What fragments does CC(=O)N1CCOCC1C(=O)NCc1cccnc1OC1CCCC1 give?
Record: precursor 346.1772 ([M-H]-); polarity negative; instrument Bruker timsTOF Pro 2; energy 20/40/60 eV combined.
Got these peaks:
304.167	100	C16H22N3O3-
346.179	62	C18H24N3O4-
129.067	59	C5H9N2O2-
236.105	48	C11H14N3O3-
94.030	18	C5H4NO-
123.057	9	C6H7N2O-
278.114	4	C13H16N3O4-
99.057	3	C4H7N2O-
154.049	3
CCS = 189.7
